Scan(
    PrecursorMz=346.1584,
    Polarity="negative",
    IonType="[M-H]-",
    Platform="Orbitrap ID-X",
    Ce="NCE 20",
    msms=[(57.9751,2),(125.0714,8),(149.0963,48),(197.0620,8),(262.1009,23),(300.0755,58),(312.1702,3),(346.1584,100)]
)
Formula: C18H25N3O2S
Fragments: 262.1009 C13H16N3OS-; 149.0963 C10H13O-
Groups: amide, benzene ring
Smiles: CCCCC(=O)Nc1nnc(COc2ccc(C(C)(C)C)cc2)s1
